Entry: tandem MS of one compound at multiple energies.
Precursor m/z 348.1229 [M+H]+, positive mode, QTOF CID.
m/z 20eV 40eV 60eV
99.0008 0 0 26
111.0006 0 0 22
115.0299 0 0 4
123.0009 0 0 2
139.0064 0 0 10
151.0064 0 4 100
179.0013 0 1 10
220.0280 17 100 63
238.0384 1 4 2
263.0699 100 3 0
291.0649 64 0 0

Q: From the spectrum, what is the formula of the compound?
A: C16H18ClN5O2
Q: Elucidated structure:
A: Cc1nc(C(=O)N(C)CC(=O)NC2CC2)nn1-c1ccccc1Cl
Q: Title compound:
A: 2-{1-[1-(2-chlorophenyl)-5-methyl-1H-1,2,4-triazol-3-yl]-N-methylformamido}-N-cyclopropylacetamide
